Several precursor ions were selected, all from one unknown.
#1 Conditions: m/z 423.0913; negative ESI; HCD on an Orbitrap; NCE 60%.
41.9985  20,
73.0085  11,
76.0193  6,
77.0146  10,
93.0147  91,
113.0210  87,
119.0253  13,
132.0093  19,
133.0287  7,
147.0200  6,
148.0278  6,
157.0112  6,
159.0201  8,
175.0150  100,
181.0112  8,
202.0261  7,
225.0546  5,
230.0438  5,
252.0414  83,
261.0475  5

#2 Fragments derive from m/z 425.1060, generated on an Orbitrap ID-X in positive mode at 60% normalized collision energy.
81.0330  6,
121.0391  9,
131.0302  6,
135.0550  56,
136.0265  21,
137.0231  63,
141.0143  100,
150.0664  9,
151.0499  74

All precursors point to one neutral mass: 424.0986 from 423.0913 as [M-H]-, 424.0987 from 425.1060 as [M+H]+.
Best-fit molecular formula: C21H14F2N4O4. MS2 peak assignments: from the [M-H]- precursor, 252.0414 C13H6N3O3-; 132.0093 C7H2NO2-; 113.0210 C6H3F2-; 93.0147 C6H2F-; 41.9985 CNO-. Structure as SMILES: COc1ccc(-c2noc(-c3ccc(NC(=O)c4cc(F)cc(F)c4)cc3O)n2)cn1.
